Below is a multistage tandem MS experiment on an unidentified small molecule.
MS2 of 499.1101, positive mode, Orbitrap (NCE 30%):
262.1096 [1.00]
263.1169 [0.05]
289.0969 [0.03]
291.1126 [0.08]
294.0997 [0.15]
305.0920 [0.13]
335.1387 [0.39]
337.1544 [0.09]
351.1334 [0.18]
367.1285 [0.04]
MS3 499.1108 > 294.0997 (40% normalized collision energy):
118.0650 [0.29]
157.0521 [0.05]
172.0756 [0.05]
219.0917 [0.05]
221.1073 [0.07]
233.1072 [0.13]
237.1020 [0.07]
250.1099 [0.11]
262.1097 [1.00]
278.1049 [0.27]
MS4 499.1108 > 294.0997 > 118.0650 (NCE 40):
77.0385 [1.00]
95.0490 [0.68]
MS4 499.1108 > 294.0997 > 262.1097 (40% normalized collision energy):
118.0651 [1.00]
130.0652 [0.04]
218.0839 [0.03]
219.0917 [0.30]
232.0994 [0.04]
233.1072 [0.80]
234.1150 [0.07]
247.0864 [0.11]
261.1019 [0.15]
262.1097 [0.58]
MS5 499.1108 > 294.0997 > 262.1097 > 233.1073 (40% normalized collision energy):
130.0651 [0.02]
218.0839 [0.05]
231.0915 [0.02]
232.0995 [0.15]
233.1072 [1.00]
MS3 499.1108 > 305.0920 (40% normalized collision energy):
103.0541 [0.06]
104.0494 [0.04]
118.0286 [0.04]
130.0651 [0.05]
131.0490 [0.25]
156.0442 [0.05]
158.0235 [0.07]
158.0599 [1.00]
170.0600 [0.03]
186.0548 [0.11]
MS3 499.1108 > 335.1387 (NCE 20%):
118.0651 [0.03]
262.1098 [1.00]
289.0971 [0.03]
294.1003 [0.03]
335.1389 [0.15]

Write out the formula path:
C23H23N4O5S2+ -(C5H10N2O2S2)-> C18H13N2O3+
C23H23N4O5S2+ -(C3H4N2O2S2)-> C20H19N2O3+
adduct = [M+H]+
formula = C23H22N4O5S2
smiles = CCOC(=O)C1(C)C=C(Nc2ccc(S(=O)(=O)Nc3nccs3)cc2)C(=O)N1c1ccccc1
